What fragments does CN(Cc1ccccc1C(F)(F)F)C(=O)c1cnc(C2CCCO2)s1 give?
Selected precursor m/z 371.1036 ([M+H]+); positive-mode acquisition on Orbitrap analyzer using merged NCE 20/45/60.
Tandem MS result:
strong (>30%): 159.042 [C8H6F3+] 371.104 [C17H18F3N2O2S+] 150.071 [C9H9FN+]
medium (5-30%): 137.029 [C7H7NS+] 353.093 [C17H16F3N2OS+] 136.022 [C7H6NS+] 240.063 154.032 [C7H8NOS+] 138.001 [C6H4NOS+] 138.037 [C7H8NS+] 110.060 109.045 [C7H6F+] 166.032 [C8H8NOS+] 71.049 [C4H7O+] 182.027 [C8H8NO2S+] 124.021 [C6H6NS+] 97.011 80.049 135.044 164.016 [C8H6NOS+]
